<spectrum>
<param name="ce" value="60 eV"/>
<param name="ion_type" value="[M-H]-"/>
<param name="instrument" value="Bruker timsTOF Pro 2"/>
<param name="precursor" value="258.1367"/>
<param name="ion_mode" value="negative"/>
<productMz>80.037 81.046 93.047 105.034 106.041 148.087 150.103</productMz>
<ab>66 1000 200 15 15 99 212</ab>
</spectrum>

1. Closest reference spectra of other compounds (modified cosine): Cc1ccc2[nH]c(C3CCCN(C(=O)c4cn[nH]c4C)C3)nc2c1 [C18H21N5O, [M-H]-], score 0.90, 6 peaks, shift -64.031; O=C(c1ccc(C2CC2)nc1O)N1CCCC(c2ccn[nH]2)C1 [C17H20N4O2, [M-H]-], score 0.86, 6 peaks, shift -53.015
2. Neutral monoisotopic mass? 259.1433
3. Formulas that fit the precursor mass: C10H18FN5O2 (-1.8 ppm), C13H17N5O (+2.6 ppm), C11H22N3O2P (-3.8 ppm), C7H19F2N5O3 (-6.2 ppm), C8H17F4N5 (+7.6 ppm); 8 CHNOPSFCl formulas within 10 ppm
4. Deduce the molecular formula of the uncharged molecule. C13H17N5O
5. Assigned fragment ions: 150.103 C8H12N3-; 93.047 C5H5N2-; 81.046 C4H5N2-
6. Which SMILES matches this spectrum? Cc1[nH]ncc1C(=O)N1CCCC(c2ccn[nH]2)C1
